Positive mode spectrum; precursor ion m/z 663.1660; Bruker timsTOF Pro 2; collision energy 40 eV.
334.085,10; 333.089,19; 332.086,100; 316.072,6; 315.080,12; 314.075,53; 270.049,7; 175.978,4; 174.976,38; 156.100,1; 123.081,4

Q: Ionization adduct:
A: [2M+H]+
Q: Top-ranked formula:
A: C15H16ClF2NO3
Q: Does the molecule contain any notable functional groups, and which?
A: carboxylic acid; amide; benzene ring; aryl fluoride; aryl chloride
Q: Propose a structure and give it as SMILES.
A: Fc1cc(Cl)c(C(=O)N2CCCC(CC(=O)O)CC2)cc1F
